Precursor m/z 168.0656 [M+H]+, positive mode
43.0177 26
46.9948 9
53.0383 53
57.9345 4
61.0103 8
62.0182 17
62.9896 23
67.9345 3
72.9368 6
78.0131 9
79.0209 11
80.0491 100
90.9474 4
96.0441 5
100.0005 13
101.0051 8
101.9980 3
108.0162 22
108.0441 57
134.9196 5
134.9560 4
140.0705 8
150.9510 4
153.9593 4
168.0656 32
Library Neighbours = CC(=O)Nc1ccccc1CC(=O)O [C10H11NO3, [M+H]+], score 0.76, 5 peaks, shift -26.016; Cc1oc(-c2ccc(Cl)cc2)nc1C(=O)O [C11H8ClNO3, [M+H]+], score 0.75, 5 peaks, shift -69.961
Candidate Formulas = C8H9NO3 (+0.5 ppm), C6H11F2NS (+1.8 ppm)
Formula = C8H9NO3
Instrument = Orbitrap ID-X
Collision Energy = NCE 45%
